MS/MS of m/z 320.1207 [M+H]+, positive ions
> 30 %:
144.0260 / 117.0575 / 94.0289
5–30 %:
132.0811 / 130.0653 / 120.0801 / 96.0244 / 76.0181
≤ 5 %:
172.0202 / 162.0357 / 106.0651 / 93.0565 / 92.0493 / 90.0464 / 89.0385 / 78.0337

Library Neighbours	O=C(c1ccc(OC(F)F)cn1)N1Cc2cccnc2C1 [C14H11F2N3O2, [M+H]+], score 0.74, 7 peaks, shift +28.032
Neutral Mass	319.1132
Formula	C16H15F2N3O2
Fragments	144.0260 C6H4F2NO+; 132.0811 C9H10N+; 130.0653 C9H8N+; 120.0801 C8H10N+; 117.0575 C8H7N+; 96.0244 C5H3FN+; 94.0289 C5H4NO+; 76.0181 C5H2N+
Smiles	c1ccnc(C2CCN(C(=O)c3ccc(OC(F)F)cn3)C2)c1
Instrument	Bruker timsTOF Pro 2
Collision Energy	60 eV
Ccs	168.3
